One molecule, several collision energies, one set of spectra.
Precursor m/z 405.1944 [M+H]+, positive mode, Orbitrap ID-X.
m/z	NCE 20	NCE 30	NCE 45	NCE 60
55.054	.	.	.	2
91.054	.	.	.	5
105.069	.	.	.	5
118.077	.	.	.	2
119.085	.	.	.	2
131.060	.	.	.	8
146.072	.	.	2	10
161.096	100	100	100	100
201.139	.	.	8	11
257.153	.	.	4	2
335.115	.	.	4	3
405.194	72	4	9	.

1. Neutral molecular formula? C20H28N4O3S
2. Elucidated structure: O=C(c1ccc(C(C)(C)C)cc1)N1CCCN(S(=O)(=O)c2cnn(C)c2)CC1
